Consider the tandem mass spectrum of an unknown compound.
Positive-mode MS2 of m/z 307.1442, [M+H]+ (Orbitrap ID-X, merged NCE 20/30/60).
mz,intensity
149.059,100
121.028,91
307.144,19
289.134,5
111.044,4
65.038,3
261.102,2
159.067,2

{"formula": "C19H18N2O2", "groups": "amide, benzene ring, pyridine", "smiles": "CCOc1ccc(C(=O)Nc2cccc3ccc(C)nc23)cc1"}
